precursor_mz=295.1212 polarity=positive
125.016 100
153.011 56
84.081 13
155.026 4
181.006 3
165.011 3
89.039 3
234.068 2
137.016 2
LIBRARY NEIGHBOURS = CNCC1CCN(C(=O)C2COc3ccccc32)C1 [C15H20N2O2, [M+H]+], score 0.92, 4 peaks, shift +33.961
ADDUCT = [M+H]+
FORMULA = C15H19ClN2O2
FRAGMENTS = 181.006 C9H6ClO2+; 165.011 C9H6ClO+; 155.026 C8H8ClO+; 153.011 C8H6ClO+; 125.016 C7H6Cl+; 84.081 C5H10N+
SMILES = CNCC1CCN(C(=O)C2Cc3cc(Cl)ccc3O2)C1
INSTRUMENT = Bruker timsTOF Pro 2
COLLISION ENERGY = 40 eV
CCS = 164.3
